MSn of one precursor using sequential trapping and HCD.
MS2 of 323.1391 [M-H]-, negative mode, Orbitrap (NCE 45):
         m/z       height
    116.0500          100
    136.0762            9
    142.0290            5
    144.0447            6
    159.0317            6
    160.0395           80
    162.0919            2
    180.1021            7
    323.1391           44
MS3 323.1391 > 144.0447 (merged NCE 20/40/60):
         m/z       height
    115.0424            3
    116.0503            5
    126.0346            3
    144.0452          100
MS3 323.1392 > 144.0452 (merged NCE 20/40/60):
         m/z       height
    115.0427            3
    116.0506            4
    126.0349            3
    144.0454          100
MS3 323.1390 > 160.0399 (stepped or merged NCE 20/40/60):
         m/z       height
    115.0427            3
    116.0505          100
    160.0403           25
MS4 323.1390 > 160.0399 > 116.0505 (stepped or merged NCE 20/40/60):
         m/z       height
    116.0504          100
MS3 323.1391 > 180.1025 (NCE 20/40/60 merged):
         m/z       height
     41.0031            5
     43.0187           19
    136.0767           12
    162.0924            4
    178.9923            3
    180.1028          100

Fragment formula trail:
C19H19N2O3- -(C10H13NO2)-> C9H6NO-
C19H19N2O3- -(C10H13NO2)-> C9H6NO-
C19H19N2O3- -(C10H13NO)-> C9H6NO2- -(CO2)-> C8H6N-
C19H19N2O3- -(C9H5NO)-> C10H14NO2-
Best-fit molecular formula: C19H20N2O3
Class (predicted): Indoles and derivatives / Indolecarboxylic acids and derivatives
In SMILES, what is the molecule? O=C(OC1CC2CC3CC(C1)N2CC3=O)c1c[nH]c2ccccc12
What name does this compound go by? dolasetron
